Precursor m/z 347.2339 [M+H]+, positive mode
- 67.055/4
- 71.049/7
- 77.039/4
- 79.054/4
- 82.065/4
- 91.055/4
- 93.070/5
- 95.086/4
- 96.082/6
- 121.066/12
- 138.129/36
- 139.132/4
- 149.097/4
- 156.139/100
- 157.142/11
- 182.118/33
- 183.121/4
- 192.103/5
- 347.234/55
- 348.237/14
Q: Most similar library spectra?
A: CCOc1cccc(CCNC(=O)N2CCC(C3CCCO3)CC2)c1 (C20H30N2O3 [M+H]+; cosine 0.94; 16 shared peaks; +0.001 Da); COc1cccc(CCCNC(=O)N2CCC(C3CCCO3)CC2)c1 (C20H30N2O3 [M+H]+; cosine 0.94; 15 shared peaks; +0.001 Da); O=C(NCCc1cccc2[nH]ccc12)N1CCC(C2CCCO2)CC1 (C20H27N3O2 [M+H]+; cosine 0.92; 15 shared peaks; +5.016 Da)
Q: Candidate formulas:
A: C13H30N8OS (+0.9 ppm), C20H30N2O3 (+2.8 ppm), C20H30F4 (-5.0 ppm), C13H27FN8O2 (+7.3 ppm), C18H29F3N2O (+9.9 ppm); 20 CHNOPSFCl formulas within 10 ppm
Q: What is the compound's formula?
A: C20H30N2O3
Q: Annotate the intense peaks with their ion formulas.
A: 192.103 C11H14NO2+; 182.118 C10H16NO2+; 156.139 C9H18NO+; 138.129 C9H16N+; 121.066 C8H9O+; 96.082 C6H10N+; 93.070 C7H9+; 71.049 C4H7O+
Q: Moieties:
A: urea, benzene ring, piperidine
Q: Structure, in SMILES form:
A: C1CCOC1C1CCN(C(=O)NCCc2ccccc2OCC)CC1
Q: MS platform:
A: Bruker timsTOF Pro 2
Q: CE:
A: 20/40/60 eV combined
Q: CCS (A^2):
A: 185.2
